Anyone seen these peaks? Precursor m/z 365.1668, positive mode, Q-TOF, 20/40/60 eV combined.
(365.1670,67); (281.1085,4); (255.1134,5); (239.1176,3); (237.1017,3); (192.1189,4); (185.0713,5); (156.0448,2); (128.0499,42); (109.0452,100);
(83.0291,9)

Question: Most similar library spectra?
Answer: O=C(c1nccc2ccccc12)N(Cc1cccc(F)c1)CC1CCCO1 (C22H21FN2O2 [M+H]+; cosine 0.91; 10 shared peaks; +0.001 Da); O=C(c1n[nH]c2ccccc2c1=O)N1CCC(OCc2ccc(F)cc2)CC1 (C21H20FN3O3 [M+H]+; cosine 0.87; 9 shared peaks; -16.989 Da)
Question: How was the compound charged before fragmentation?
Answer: [M+H]+
Question: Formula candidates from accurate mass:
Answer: C15H26F5O2P (+1.3 ppm), C22H21FN2O2 (+2.2 ppm), C12H25ClN8OS (+9.5 ppm); 75 CHNOPSFCl formulas within 10 ppm
Question: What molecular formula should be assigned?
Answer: C22H21FN2O2
Question: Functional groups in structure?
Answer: amide, benzene ring, pyridine, aryl fluoride
Question: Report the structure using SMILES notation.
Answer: O=C(c1ccc2ccccc2n1)N(Cc1cccc(F)c1)CC1CCCO1
